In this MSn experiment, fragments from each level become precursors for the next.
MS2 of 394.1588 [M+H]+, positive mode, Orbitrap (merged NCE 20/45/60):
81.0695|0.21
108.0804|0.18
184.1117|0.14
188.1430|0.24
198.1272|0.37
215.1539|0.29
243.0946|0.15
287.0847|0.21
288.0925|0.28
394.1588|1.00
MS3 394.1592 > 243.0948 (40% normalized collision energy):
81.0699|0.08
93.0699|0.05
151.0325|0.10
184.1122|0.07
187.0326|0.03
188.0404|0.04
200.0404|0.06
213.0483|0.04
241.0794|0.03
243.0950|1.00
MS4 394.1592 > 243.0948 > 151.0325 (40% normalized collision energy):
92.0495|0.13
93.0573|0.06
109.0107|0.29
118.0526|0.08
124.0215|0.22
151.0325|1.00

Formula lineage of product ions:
C22H24N3O2S+ -(C8H9NO2)-> C14H15N2S+
1. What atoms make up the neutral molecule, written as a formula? C22H23N3O2S
2. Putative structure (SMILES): Cc1cccc(NC2=NC(=S)N(c3cccc(C(=O)O)c3)C23CCCCC3)c1
3. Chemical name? 3-{4-[(3-methylphenyl)imino]-2-thioxo-1,3-diazaspiro[4.5]dec-1-yl}benzoic acid
